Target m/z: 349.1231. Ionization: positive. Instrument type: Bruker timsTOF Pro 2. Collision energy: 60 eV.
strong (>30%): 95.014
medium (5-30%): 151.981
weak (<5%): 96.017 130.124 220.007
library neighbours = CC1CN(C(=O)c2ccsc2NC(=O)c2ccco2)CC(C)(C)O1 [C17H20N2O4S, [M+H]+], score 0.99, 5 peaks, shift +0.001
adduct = [M+H]+
candidate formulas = C15H25O5PS (-0.6 ppm), C16H25ClO4S (-1.1 ppm), C12H23F2O7P (+2.5 ppm), C17H20N2O4S (+4.2 ppm); 93 CHNOPSFCl formulas within 10 ppm
formula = C17H20N2O4S
fragments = 151.981 C6H2NO2S+; 95.014 C5H3O2+
smiles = CCN(CC1CCOC1)C(=O)c1ccsc1NC(=O)c1ccco1
name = N-(3-{ethyl[(oxolan-3-yl)methyl]carbamoyl}thiophen-2-yl)furan-2-carboxamide
